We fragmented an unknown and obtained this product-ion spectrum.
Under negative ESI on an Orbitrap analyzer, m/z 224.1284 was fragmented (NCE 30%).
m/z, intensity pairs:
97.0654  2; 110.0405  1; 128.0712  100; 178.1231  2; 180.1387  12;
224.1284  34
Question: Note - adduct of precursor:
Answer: [M-H]-
Question: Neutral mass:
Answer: 225.1365
Question: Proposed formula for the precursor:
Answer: C12H18NO3-
Question: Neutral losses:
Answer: CO2 (carbon dioxide) to 180.1387
Question: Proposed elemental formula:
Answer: C12H19NO3
Question: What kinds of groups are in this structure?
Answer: carboxylic acid, amide, piperidine
Question: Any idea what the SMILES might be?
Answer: O=C(O)C1CCCCN1C(=O)C1CCCC1
